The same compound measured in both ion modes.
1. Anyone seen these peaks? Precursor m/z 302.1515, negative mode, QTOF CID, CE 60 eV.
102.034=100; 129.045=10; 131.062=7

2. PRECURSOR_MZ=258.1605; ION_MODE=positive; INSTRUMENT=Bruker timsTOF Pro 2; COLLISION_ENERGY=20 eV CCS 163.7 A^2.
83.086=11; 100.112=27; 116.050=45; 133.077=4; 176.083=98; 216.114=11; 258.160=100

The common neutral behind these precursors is 257.1533 from 302.1515 as [M+HCOO]-; 257.1532 from 258.1605 as [M+H]+.
Question: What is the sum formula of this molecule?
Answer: C15H19N3O
Question: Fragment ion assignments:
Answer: from the [M+H]+ precursor, 216.114 C12H14N3O+; 176.083 C9H10N3O+; 116.050 C8H6N+; 100.112 C6H14N+; 83.086 C6H11+
Question: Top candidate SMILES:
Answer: CCC(CC=C)NC(=O)NCc1cccc(C#N)c1
